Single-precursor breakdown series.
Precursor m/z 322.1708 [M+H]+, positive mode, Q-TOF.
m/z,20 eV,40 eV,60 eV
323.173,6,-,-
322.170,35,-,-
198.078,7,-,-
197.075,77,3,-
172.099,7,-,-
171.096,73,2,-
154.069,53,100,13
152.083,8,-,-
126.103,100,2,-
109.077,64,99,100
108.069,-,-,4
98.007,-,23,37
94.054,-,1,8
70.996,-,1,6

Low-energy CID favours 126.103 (C6H12N3+), whereas high-energy CID favours 109.077 (C6H9N2+).
Label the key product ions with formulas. 197.075 C9H13N2OS+, 171.096 C8H15N2S+, 154.069 C8H12NS+, 126.103 C6H12N3+, 109.077 C6H9N2+, 98.007 C4H4NS+. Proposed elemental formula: C15H23N5OS. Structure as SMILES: CCc1cc(CNC(=O)NCc2csc(C(C)(C)C)n2)[nH]n1.
